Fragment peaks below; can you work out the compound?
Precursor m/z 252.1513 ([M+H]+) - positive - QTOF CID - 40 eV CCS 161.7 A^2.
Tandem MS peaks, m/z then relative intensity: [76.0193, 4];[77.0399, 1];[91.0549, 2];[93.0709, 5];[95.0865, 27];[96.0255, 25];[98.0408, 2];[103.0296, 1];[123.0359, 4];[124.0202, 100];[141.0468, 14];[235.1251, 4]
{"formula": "C13H18FN3O", "rdbe": "6", "groups": "amide; primary amine; pyridine; aryl fluoride", "smiles": "c1cc(C(=O)NC(CN)C2CCCC2)c(F)cn1", "name": "N-(2-amino-1-cyclopentylethyl)-3-fluoropyridine-4-carboxamide"}
